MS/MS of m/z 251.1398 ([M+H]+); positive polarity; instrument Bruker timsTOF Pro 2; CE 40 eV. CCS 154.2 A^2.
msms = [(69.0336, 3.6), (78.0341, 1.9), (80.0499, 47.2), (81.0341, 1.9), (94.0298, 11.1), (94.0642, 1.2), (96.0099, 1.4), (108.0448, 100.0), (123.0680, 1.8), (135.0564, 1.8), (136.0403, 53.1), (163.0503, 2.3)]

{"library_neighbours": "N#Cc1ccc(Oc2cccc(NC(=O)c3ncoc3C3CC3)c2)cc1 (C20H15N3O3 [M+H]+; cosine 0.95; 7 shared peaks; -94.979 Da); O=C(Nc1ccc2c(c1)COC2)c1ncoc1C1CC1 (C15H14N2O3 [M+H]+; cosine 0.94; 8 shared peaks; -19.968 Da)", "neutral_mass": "250.1317", "candidate_formulas": "C13H18N2O3 (+3.1 ppm), C11H23O4P (-3.5 ppm), C7H19N6O2P (+7.2 ppm); 9 CHNOPSFCl formulas within 10 ppm", "formula": "C13H18N2O3", "smiles": "O=C(c1ncoc1C1CC1)N(CCOC)C1CC1", "name": "N,5-dicyclopropyl-N-(2-methoxyethyl)-1,3-oxazole-4-carboxamide"}
